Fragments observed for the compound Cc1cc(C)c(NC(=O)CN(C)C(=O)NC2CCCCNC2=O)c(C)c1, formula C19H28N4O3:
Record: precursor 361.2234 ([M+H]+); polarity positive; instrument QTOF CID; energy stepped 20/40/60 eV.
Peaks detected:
69.070 | 0.02 "C5H9+"
84.081 | 0.09 "C5H10N+"
110.060 | 0.02 "C6H8NO+"
111.092 | 0.07 "C6H11N2+"
119.086 | 0.05 "C9H11+"
121.089 | 0.05 "C8H11N+"
127.087 | 0.06 "C6H11N2O+"
129.102 | 0.02 "C6H13N2O+"
136.113 | 0.52 "C9H14N+"
155.082 | 0.85 "C7H11N2O2+"
207.150 | 1.00 "C12H19N2O+"
226.119 | 0.58 "C10H16N3O3+"
233.129 | 0.04 "C13H17N2O2+"
239.031 | 0.04
CCS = 192.8
